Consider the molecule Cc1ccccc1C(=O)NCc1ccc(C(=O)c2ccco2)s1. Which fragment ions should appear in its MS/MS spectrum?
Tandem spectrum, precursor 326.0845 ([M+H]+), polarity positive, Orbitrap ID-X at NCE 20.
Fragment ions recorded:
strong: 119.049 [C8H7O+], 179.016 [C9H7O2S+], 191.016 [C10H7O2S+]. weak: 163.021 [C9H7OS+], 326.086 [C18H16NO3S+].
